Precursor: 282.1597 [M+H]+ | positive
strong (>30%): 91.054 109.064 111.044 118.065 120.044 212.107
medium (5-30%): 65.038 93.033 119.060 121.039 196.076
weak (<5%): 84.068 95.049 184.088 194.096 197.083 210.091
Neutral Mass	281.1528
Formula	C17H19N3O
Rdbe	10
Groups	phenol, aniline nitrogen, benzene ring
Smiles	Cc1ccc(N(CC2=NCCN2)c2cccc(O)c2)cc1
Name	phentolamine
Instrument	Orbitrap ID-X
Collision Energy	NCE 60
